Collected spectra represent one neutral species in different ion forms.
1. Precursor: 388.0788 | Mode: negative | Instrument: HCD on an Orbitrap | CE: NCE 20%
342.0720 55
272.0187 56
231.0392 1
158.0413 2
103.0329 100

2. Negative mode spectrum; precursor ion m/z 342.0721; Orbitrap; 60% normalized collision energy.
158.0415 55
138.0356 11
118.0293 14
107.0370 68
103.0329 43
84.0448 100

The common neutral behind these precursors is 343.0806 from 388.0788 as [M+HCOO]-; 343.0794 from 342.0721 as [M-H]-.
{"formula": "C14H15F2N3O3S", "fragments": "from the [M+HCOO]- precursor, 342.0720 C14H14F2N3O3S-; 103.0329 C3H7N2S-", "smiles": "CN=C1SC(CC(=O)Nc2ccc(OC(F)F)cc2)C(=O)N1C"}
